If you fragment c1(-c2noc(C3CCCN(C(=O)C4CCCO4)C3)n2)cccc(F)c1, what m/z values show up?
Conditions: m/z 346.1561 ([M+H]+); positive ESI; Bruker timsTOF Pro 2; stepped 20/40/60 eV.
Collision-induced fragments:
(71.0494, 521) = C4H7O+,(84.0809, 175) = C5H10N+,(95.0292, 26) = C6H4F+,(112.0759, 89) = C6H10NO+,(163.0306, 38) = C8H4FN2O+,(210.1125, 36),(248.1199, 540) = C13H15FN3O+,(318.1618, 106) = C17H21FN3O2+,(328.1448, 37) = C18H19FN3O2+,(346.1567, 1000) = C18H21FN3O3+
CCS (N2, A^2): 176.3
